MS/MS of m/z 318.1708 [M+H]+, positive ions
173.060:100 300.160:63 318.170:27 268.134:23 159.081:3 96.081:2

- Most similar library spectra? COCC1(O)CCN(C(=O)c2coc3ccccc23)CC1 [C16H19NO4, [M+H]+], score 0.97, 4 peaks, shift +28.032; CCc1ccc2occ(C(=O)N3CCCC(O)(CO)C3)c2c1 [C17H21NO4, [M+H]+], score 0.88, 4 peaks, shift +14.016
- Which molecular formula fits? C18H23NO4
- Structural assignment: c12oc(C(=O)N3CCC(O)(COC)CC3)c(C)c1cccc2C
- Give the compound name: 1-(3,7-dimethyl-1-benzofuran-2-carbonyl)-4-(methoxymethyl)piperidin-4-ol
- Instrument: Bruker timsTOF Pro 2
- Which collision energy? 20 eV
- CCS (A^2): 176.9
